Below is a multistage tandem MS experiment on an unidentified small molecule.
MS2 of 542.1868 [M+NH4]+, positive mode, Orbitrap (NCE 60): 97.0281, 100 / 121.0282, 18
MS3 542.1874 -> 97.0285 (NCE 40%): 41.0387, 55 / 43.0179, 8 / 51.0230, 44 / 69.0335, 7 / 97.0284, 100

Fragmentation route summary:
C24H32NO13+ -(C19H27NO11)-> C5H5O2+
1. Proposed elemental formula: C24H28O13
2. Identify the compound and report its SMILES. O=C(OCC1(O)COC(OC2C(Oc3ccc(O)cc3)OC(CO)C(O)C2O)C1O)c1ccc(O)cc1
3. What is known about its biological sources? Myrsine seguinii
